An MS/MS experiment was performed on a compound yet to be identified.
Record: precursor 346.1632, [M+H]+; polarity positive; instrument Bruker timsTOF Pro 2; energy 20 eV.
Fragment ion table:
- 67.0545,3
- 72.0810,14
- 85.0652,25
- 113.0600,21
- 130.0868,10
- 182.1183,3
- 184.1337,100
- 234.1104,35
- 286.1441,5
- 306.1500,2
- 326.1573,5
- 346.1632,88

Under [M+H]+, neutral M equals 346.1632 - 1.0073 = 345.1559 Da.
52 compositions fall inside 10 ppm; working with C17H22F3NO3 (+2.2 ppm; RDBE 6).
Identify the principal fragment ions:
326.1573 C17H22F2NO3+, loss of hydrogen fluoride (FH)
234.1104 C11H15F3NO+, loss of C6H8O2
184.1337 C10H18NO2+, loss of C7H5F3O
130.0868 C6H12NO2+, loss of C11H11F3O
113.0600 C6H9O2+, loss of C11H14F3NO
85.0652 C5H9O+, loss of C12H14F3NO2
72.0810 C4H10N+, loss of C13H13F3O3
Each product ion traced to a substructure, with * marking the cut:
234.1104 *NCC(CC)Oc1cccc(C(F)(F)F)c1
184.1337 *C(CC)CNC(=O)C1CCOCC1
130.0868 *NC(=O)C1CCOCC1
113.0600 *C(=O)C1CCOCC1
Final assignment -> N-{2-[3-(trifluoromethyl)phenoxy]butyl}oxane-4-carboxamide, C17H22F3NO3, FC(F)(F)c1cccc(OC(CC)CNC(=O)C2CCOCC2)c1
Stereochemical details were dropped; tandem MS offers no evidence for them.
